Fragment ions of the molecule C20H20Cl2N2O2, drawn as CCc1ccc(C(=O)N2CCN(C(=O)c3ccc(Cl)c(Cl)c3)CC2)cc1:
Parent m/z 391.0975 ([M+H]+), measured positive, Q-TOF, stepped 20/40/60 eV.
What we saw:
strong (>30%): 133.065
medium (5-30%): 105.070 79.054 103.055
weak (<5%): 77.039 172.957 144.961
CCS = 200.4
